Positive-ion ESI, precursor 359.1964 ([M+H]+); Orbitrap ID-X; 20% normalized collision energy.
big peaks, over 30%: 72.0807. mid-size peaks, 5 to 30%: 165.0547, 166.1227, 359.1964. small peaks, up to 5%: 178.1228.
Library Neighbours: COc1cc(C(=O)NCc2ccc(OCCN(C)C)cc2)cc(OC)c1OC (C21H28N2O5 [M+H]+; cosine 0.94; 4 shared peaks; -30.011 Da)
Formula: C20H26N2O4
Precursor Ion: C20H27N2O4+
Class: Benzene and substituted derivatives / Benzoic acids and derivatives
Smiles: COc1ccc(C(=O)NCc2ccc(OCCN(C)C)cc2)cc1OC
Name: Itopride
